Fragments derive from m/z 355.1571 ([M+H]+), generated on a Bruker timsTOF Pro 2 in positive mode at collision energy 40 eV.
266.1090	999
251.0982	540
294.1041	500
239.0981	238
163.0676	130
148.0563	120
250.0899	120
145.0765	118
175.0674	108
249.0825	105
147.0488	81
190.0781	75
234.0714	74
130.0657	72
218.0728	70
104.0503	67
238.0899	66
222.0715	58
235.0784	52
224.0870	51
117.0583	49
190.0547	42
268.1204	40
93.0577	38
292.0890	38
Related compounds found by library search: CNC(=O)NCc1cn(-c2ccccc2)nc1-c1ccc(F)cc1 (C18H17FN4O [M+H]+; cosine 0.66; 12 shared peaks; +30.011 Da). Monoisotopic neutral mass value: 354.1492. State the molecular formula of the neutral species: C19H19FN4O2. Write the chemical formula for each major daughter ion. 294.1041 C17H13FN3O+, 266.1090 C16H13FN3+, 251.0982 C16H12FN2+. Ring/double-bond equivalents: 12. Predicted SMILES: CCONC(=O)NCc1cn(-c2ccccc2)nc1-c1ccc(F)cc1.
